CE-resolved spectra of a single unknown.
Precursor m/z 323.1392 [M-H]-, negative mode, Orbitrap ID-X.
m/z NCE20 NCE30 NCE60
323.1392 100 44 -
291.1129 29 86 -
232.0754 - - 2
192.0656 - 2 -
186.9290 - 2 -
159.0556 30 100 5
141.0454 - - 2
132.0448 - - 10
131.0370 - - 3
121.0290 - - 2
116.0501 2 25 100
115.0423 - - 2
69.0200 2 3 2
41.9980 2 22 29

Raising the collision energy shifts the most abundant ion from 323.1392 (C19H19N2O3-) to 116.0501 (C8H6N-).
- What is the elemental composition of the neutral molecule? C19H20N2O3
- Molecular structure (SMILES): COc1cccc(C(CNC(=O)c2cc3ccccc3[nH]2)OC)c1
